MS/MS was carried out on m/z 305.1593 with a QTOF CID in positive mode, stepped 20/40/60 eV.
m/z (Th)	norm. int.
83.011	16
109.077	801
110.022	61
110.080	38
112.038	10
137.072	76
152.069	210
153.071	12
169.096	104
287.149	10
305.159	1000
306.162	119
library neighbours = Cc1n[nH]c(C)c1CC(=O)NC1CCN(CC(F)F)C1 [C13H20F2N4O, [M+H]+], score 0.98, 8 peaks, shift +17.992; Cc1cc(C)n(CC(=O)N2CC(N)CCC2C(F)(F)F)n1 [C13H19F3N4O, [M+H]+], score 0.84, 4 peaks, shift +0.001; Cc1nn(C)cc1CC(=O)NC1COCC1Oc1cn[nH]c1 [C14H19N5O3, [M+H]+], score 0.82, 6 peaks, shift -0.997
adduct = [M+H]+
candidate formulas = C14H24O7 (-0.6 ppm), C15H23ClF2N2 (+0.8 ppm), C13H19F3N4O (+3.0 ppm); 22 CHNOPSFCl formulas within 10 ppm
formula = C13H19F3N4O
fragments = 169.096 C6H12F3N2+, 152.069 C6H9F3N+, 137.072 C7H9N2O+, 110.022 C3H3F3N+, 109.077 C6H9N2+
rdbe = 5
smiles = [nH]1nc(C)c(CC(=O)NC2CCN(CC(F)(F)F)C2)c1C
